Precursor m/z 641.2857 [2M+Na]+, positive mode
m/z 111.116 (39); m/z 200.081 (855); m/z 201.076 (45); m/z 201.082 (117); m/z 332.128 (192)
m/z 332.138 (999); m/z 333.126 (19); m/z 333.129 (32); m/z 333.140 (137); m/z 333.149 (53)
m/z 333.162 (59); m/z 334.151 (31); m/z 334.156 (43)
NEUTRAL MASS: 309.1477
FORMULA: C18H19N3O2
SMILES: Cc1ccc(CC(=O)Nc2ncccc2OCCCC#N)cc1
INSTRUMENT: Bruker timsTOF Pro 2
COLLISION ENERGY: 60 eV
CCS: 258.1
